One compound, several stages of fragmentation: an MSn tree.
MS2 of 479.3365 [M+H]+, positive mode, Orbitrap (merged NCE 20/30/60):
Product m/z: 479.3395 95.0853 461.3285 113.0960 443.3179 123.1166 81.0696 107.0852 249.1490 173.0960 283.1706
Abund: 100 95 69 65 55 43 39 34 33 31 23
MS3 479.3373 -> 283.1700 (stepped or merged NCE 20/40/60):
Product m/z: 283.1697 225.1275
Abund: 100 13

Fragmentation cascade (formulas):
C28H47O6+ -(C9H24O4)-> C19H23O2+
Formula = C28H46O6
Smiles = CC(C)C(C)CC(O)C(C)(O)C1CCC2(O)C3=CC(=O)C4CC(O)C(O)CC4(C)C3CCC12C
